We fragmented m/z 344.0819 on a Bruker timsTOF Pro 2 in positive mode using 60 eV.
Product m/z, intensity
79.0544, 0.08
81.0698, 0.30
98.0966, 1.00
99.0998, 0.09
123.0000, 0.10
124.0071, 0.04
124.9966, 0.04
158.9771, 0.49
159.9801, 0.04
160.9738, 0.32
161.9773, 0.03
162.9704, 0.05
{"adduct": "[M+H]+", "formula": "C16H19Cl2NO3", "smiles": "COC(=O)C1(NC(=O)Cc2ccc(Cl)c(Cl)c2)CCCCC1"}
